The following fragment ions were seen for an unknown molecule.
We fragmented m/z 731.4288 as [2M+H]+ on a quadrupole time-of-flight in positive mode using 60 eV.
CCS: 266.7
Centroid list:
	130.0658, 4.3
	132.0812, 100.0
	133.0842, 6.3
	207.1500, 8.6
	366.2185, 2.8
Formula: C22H27N3O2
Groups: amide; secondary amine; benzene ring
Smiles: c12ccccc1CC(C(=O)Nc1ccc(C)c(NC(=O)C(C)(C)C)c1)NC2
